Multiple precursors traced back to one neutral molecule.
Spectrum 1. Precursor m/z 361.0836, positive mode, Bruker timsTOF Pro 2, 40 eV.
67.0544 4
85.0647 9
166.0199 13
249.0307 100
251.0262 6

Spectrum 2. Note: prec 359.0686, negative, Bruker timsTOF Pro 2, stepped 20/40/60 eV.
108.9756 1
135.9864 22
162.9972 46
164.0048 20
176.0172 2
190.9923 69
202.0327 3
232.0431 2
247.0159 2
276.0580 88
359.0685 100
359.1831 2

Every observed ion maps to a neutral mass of 360.0763 from 361.0836 as [M+H]+; 360.0759 from 359.0686 as [M-H]-.
Elemental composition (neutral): C15H15F3N2O3S. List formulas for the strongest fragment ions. from the [M-H]- precursor, 276.0580 C13H12N2O3S-; 202.0327 C11H8NOS-; 190.9923 C8H3N2O2S-; 164.0048 C7H4N2OS-; 162.9972 C7H3N2OS-. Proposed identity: N-[6-(2,2,2-trifluoroethoxy)-1,3-benzothiazol-2-yl]oxane-4-carboxamide. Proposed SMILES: C(F)(F)(F)COc1ccc2nc(NC(=O)C3CCOCC3)sc2c1.
